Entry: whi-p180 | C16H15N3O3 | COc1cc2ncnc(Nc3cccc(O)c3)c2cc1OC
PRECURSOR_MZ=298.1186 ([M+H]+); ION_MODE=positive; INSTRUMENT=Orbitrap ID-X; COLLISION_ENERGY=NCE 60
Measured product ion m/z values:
<pre>
pic 110.0602 / 3 "C6H8NO+"
pic 190.0614 / 3 "C9H8N3O2+"
pic 224.0822 / 8 "C13H10N3O+"
pic 236.0822 / 10 "C14H10N3O+"
pic 237.0904 / 5
pic 241.0612 / 2
pic 252.0771 / 9 "C14H10N3O2+"
pic 253.0849 / 6
pic 254.0928 / 29 "C14H12N3O2+"
pic 264.0770 / 14 "C15H10N3O2+"
pic 282.0875 / 100 "C15H12N3O3+"
pic 298.1189 / 3 "C16H16N3O3+"
</pre>
